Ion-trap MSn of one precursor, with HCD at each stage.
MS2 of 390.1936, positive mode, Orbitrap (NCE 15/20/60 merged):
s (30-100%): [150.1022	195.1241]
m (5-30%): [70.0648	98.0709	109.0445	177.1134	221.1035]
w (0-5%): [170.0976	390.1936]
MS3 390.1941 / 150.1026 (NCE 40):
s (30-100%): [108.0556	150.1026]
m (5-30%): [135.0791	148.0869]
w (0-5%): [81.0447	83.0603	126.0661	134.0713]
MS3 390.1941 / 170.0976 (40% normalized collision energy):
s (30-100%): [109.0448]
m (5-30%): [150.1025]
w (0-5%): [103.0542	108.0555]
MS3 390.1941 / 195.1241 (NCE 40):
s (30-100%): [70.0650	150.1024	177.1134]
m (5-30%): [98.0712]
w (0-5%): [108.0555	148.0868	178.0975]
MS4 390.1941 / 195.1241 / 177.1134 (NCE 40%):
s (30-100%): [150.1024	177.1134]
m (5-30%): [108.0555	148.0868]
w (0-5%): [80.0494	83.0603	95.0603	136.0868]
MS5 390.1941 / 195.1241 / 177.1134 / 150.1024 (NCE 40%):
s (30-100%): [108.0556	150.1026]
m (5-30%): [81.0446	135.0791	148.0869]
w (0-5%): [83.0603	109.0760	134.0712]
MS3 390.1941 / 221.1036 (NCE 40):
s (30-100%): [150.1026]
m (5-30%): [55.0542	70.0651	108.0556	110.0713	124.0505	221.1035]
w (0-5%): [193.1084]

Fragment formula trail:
C19H25FN5O3+, minus C11H13FN2O3 gives C8H12N3+
C19H25FN5O3+, minus C10H12N4O2 gives C9H13FNO+
C19H25FN5O3+, minus C10H10FNO2 gives C9H15N4O+, minus H2O gives C9H13N4+, minus CHN gives C8H12N3+
C19H25FN5O3+, minus C9H12FNO gives C10H13N4O2+
The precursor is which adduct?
[M+H]+
What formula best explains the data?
C19H24FN5O3
Output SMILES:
Cn1ccc(N2CCCC(NC(=O)NC(CO)Cc3ccc(F)cc3)C2=O)n1
